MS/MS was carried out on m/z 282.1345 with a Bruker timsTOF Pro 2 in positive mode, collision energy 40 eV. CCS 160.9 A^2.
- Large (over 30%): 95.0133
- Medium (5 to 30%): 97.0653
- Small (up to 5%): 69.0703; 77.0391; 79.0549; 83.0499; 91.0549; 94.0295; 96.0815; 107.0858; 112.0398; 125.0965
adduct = [M+H]+
formula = C14H19NO5
fragments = 97.0653 C6H9O+, 95.0133 C5H3O2+, 79.0549 C6H7+
groups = carboxylic acid; amide; furan
smiles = CCOC1CC(NC(=O)c2ccco2)(C(=O)O)C1(C)C
